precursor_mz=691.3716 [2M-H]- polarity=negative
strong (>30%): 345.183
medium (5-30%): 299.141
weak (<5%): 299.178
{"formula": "C19H26N2O4", "smiles": "c1cccc(C)c1C1(CNC(=O)C2CCC(C(=O)O)N2)CCOCC1", "instrument": "Bruker timsTOF Pro 2", "collision_energy": "60 eV", "ccs": "255.4"}
